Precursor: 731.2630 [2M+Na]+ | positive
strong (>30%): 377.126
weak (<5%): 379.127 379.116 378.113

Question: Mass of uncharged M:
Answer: 354.1362
Question: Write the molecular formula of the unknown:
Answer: C15H22N4O4S
Question: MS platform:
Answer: Bruker timsTOF Pro 2
Question: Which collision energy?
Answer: 60 eV
Question: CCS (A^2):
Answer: 258.3
